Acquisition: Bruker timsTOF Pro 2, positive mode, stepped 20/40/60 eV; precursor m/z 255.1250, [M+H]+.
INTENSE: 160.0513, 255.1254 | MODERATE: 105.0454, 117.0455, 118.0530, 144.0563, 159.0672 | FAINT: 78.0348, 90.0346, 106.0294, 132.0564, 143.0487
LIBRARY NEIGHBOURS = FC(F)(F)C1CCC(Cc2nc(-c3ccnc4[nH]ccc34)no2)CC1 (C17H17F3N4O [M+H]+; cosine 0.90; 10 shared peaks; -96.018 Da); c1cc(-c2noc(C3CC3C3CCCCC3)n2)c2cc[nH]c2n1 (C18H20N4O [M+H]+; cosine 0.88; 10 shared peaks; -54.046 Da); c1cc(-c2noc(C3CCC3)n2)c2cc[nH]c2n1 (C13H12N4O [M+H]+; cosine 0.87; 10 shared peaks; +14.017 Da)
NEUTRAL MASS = 254.1168
CANDIDATE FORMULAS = C6H16ClFN8 (+2.7 ppm), C13H19ClN2O (-3.4 ppm), C14H14N4O (+3.8 ppm), C10H22O5S (-4.2 ppm), C14H22S2 (+5.6 ppm); 18 CHNOPSFCl formulas within 10 ppm
FORMULA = C14H14N4O
SMILES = c1nc2cc(-c3noc(C4CCCC4)n3)ccc2[nH]1
NAME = 5-(5-cyclopentyl-1,2,4-oxadiazol-3-yl)-1H-1,3-benzodiazole
